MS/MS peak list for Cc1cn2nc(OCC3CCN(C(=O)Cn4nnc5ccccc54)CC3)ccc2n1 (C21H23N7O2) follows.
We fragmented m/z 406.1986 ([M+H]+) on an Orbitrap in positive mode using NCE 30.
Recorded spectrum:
{"peaks": [[96.0806, 7, "C6H10N+"], [98.0963, 59, "C6H12N+"], [104.0493, 4, "C7H6N+"], [110.0963, 7, "C7H12N+"], [132.0443, 25], [132.0554, 4, "C7H6N3+"], [138.0912, 15, "C8H12NO+"], [150.0661, 57, "C7H8N3O+"], [162.0661, 24, "C8H8N3O+"], [176.0819, 4, "C9H10N3O+"], [190.0611, 49], [229.1337, 100], [253.1086, 8, "C14H13N4O+"], [257.1398, 14, "C14H17N4O+"], [309.1097, 18], [378.1920, 9], [406.1985, 48, "C21H24N7O2+"]]}
